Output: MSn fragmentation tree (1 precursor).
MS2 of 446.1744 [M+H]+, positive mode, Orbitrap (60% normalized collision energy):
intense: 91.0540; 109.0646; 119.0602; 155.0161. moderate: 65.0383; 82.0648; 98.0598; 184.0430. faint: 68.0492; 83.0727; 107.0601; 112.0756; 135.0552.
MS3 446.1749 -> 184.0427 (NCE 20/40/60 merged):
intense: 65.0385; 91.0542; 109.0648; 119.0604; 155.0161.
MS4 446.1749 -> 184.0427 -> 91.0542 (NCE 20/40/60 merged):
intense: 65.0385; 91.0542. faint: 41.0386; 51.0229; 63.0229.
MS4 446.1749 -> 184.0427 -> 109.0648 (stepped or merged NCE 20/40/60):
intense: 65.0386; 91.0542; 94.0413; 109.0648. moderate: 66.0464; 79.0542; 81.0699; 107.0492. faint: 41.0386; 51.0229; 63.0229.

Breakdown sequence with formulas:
C22H28N3O5S+ -(C14H18N2O3)-> C8H10NO2S+ -(CH3NO2S)-> C7H7+
{"formula": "C22H27N3O5S", "smiles": "CCOC(=O)Nc1ccc(NC(=O)C2CCN(S(=O)(=O)c3ccc(C)cc3)CC2)cc1"}
